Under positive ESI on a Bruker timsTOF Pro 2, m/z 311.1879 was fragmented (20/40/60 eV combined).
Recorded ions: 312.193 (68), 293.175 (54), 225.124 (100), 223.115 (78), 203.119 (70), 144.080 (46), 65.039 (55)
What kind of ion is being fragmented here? [M+H]+. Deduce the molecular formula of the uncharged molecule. C18H22N4O. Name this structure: 6-methyl-N-{[1-(6-methylpyridine-2-carbonyl)pyrrolidin-2-yl]methyl}pyridin-2-amine. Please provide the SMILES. Cc1cccc(NCC2CCCN2C(=O)c2cccc(C)n2)n1.
